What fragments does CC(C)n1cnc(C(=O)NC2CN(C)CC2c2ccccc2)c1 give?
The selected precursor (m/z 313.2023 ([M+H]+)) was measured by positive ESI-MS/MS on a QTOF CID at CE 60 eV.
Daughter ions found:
moz = [68.0140, 91.0545, 95.0245, 115.0548, 117.0702, 127.0548, 128.0624, 129.0696, 137.0715, 144.0809, 158.0966, 160.1119]
I = [4, 17, 100, 12, 10, 5, 14, 12, 9, 9, 4, 4]
assignment = ["C3H2NO+", "C7H7+", "C4H3N2O+", "C9H7+", "C9H9+", "C10H7+", "C10H8+", "C10H9+", "C7H9N2O+", "C10H10N+", "C11H12N+", "C11H14N+"]
